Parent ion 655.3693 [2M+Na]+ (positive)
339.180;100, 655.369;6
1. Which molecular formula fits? C17H24N4O2
2. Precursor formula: C34H48N8NaO4+
3. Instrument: Bruker timsTOF Pro 2
4. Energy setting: 20 eV
5. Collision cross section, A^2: 252.8
